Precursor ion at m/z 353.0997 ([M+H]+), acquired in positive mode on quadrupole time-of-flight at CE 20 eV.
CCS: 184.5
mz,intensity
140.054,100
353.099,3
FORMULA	C16H20N2O3S2
PRECURSOR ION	C16H21N2O3S2+
SMILES	Cc1cnc(C(C)(C)NC(=O)c2cccc(CS(C)(=O)=O)c2)s1
